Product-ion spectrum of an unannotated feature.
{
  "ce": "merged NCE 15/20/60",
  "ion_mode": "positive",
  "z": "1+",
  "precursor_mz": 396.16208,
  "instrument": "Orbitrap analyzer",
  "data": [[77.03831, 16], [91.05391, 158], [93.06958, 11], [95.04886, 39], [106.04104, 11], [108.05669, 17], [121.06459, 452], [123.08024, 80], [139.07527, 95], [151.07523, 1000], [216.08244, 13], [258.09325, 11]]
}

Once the [M+H]+ adduct is accounted for, M = 396.16208 - 1.0073 = 395.1548 Da.
Of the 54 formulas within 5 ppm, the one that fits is C23H22FNO4 (+3.8 ppm, RDBE 13).
Key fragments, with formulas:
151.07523 C9H11O2+, loss of C14H12FNO2
139.07527 C8H11O2+, loss of C15H12FNO2
123.08024 C8H11O+, loss of C15H12FNO3
121.06459 C8H9O+, loss of C15H14FNO3
95.04886 C6H7O+, loss of C17H16FNO3
91.05391 C7H7+, loss of C16H16FNO4; benzyl/tropylium
Substructure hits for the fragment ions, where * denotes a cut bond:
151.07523 *Cc1cc(OC)ccc1OC
139.07527 *c1cc(OC)ccc1OC
95.04886 *Oc1ccccc1
So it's COc1ccc(OC)c(CN(C(C)=O)c2cc(F)ccc2Oc2ccccc2)c1, which fits C23H22FNO4.
Identify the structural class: Benzenoids > Benzene and substituted derivatives > Diphenylethers
